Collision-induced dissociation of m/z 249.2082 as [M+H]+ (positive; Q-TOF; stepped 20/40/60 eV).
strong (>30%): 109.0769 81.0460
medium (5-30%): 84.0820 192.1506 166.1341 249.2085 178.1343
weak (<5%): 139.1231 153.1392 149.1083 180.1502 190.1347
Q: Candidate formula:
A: C14H24N4
Q: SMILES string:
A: C1CCNC1CN(Cc1ccnn1CC)C1CC1
